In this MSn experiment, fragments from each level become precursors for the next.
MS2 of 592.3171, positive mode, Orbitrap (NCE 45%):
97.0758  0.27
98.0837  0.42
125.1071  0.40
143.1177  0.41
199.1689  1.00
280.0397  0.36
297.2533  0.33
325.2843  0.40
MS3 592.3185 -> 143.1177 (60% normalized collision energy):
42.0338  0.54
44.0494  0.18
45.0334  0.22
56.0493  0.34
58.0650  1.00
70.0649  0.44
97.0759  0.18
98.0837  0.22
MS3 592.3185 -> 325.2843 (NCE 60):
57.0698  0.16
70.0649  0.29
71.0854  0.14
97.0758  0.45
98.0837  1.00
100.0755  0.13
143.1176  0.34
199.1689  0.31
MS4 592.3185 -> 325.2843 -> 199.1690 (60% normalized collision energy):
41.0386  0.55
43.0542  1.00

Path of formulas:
C32H45F3N3O2S+ -(C25H30F3NOS)-> C7H15N2O+
C32H45F3N3O2S+ -(C13H8F3NS)-> C19H37N2O2+ -(C7H14N2)-> C12H23O2+
ADDUCT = [M+H]+
FORMULA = C32H44F3N3O2S
SMILES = CCCCCCCCCC(=O)OCCN1CCN(CCCN2c3ccccc3Sc3ccc(C(F)(F)F)cc32)CC1
NAME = Fluphenazine decanoate
